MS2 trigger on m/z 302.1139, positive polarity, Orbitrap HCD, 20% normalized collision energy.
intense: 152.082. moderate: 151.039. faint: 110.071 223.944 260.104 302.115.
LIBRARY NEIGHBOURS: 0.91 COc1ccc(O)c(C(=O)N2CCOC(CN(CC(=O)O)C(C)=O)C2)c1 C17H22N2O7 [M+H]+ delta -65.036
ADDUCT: [M+H]+
CANDIDATE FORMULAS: C15H21ClFNS (-0.3 ppm), C15H15N3O4 (+1.2 ppm), C10H16ClN7O2 (+4.1 ppm); 19 CHNOPSFCl formulas within 5 ppm
FORMULA: C15H15N3O4
SMILES: COc1ccc(Oc2ncccc2NC(C)=O)c(C(N)=O)c1
